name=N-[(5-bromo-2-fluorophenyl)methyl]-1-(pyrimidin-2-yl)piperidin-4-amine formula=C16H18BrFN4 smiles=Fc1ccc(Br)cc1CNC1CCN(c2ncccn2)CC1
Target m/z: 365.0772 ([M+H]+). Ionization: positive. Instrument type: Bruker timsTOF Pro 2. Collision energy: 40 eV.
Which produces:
strong (>30%): 108.057 162.103 134.072
weak (<5%): 79.030 186.955 106.041 160.088 96.057 81.045
CCS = 175.1
